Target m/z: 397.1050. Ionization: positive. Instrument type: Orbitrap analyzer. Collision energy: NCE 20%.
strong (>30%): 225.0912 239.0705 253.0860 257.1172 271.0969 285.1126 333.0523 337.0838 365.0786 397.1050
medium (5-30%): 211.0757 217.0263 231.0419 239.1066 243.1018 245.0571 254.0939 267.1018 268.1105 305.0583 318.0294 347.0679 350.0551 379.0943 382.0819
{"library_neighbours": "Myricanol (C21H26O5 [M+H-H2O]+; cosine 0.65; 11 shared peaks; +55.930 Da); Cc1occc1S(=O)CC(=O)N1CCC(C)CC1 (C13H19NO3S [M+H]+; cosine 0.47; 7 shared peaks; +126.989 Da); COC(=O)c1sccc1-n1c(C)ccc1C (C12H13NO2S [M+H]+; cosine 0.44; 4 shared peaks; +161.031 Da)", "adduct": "[M+H]+", "candidate_formulas": "C19H21ClO7 (+0.4 ppm), C18H21O8P (+0.8 ppm), C23H15F3O3 (+1.0 ppm); 104 CHNOPSFCl formulas within 5 ppm", "formula": "C18H21O8P", "class": "Phenylpropanoids and polyketides / Stilbenes", "name": "Fosbretabulin", "smiles": "COc1ccc(C=Cc2cc(OC)c(OC)c(OC)c2)cc1OP(=O)(O)O"}
